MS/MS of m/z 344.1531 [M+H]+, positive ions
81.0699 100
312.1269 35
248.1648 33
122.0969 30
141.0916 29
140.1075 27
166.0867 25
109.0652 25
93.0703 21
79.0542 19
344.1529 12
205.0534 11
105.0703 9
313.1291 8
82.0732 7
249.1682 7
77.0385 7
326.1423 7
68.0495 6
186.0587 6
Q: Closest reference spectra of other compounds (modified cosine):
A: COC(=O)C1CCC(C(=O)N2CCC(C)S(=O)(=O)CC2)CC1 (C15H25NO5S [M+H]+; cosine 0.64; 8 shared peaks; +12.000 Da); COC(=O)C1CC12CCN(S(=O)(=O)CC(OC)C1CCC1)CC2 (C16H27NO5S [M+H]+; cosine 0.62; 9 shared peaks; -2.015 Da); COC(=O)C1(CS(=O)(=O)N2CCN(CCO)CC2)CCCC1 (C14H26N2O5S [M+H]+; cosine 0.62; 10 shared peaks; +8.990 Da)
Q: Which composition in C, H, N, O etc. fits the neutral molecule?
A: C16H25NO5S
Q: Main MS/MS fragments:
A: 312.1269 C15H22NO4S+; 141.0916 C8H13O2+; 140.1075 C8H14NO+; 122.0969 C8H12N+; 81.0699 C6H9+
Q: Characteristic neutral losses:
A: CH4O (methanol) to 312.1269
Q: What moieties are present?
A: ester; alcohol; methoxy; sulfonamide; pyrrolidine
Q: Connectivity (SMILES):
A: COC(=O)C1CCCCC1S(=O)(=O)N1CC2CC3CC2C1C3O
Q: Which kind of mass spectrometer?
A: Bruker timsTOF Pro 2
Q: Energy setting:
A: 20/40/60 eV combined
Q: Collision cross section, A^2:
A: 171.9
